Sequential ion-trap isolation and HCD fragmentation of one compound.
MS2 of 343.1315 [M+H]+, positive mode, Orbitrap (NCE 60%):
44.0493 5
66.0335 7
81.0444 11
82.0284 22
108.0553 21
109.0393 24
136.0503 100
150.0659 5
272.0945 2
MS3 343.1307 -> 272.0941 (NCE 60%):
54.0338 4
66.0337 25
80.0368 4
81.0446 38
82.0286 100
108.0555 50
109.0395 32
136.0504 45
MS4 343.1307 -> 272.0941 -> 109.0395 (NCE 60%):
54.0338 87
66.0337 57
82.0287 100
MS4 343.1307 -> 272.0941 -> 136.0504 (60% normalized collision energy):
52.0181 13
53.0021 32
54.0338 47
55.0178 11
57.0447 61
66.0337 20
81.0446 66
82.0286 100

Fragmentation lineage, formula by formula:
C16H16FN6O2+ -(C3H5NO)-> C13H11FN5O+
formula	C16H15FN6O2
smiles	CNC(=O)CN(C)c1ncncc1-c1nc(-c2ccccc2F)no1
